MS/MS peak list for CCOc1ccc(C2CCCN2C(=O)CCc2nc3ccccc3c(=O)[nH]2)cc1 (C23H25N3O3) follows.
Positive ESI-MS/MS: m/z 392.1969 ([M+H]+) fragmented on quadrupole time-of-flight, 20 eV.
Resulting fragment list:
High (30-100%)	201.0668 [C11H9N2O2+]; 192.1392 [C12H18NO+]; 392.1978 [C23H26N3O3+]
Mid (5-30%)	175.1126 [C12H15O+]
Collision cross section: 201.1
